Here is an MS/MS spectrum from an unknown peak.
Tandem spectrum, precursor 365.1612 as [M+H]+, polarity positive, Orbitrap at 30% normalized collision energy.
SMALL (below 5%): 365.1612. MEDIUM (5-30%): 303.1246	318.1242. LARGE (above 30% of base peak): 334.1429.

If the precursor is [M+H]+, then M = 365.1612 - 1.0073 = 364.1539 Da.
My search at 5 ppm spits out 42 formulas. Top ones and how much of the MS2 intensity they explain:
C20H20N4O3 +1.1 ppm, 100%
C12H21F5N4O3 +1.5 ppm, 100%
C17H21FN4O4 -2.1 ppm, 100%
Parsimony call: C20H20N4O3 (+1.1 ppm, RDBE 13) beats C12H21F5N4O3, which covers the fragments equally but needs more heteroatom kinds.
Assigned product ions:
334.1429 C19H18N4O2+, loss of CH3O
318.1242 C19H16N3O2+, loss of CH5NO
303.1246 C18H15N4O+, loss of C2H6O2
Substructure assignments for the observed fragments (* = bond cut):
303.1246 *N=C(N)c1ccc(-c2ccc(-c3ccc(C(N)=N*)cc3)o2)cc1
Name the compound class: Diphenylfurans
Taken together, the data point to CON=C(N)c1ccc(-c2ccc(-c3ccc(C(N)=NOC)cc3)o2)cc1 (C20H20N4O3).
